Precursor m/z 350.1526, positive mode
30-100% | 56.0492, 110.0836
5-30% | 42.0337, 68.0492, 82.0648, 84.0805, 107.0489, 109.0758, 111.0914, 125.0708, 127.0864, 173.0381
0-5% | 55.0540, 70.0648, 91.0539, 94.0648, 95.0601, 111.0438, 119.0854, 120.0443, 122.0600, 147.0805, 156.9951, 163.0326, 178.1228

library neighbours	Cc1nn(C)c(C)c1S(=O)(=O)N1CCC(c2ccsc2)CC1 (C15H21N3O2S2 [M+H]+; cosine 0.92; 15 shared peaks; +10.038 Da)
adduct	[M+H]+
formula	C17H23N3O3S
diagnostic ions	91.0539 = benzyl/tropylium; 84.0805 = tetrahydropyridinium (piperidine type)
smiles	Cc1nn(C)c(C)c1S(=O)(=O)N1CCC(c2ccc(O)cc2)CC1
instrument	Orbitrap ID-X
collision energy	NCE 60%
